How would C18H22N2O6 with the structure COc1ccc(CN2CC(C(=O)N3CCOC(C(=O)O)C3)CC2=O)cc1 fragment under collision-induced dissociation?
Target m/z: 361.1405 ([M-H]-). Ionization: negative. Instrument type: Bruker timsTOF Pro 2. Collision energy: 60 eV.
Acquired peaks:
pk 98.0255 13
pk 118.0278 6
pk 130.0513 100
CCS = 182.2
